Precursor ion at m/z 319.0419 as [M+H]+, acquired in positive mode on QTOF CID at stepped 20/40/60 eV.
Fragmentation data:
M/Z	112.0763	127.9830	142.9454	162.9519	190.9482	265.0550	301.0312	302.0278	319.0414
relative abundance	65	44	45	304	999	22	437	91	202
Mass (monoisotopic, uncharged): 318.0338. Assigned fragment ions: 301.0312 C13H12Cl2FN2O+; 190.9482 C7H2Cl2FO+; 162.9519 C6H2Cl2F+; 142.9454 C6HCl2+; 112.0763 C6H10NO+. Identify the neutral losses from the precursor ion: H2O (water) to 301.0312. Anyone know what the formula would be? C13H13Cl2FN2O2. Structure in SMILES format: O=C1CCCC(CNC(=O)c2cc(Cl)c(F)cc2Cl)N1.
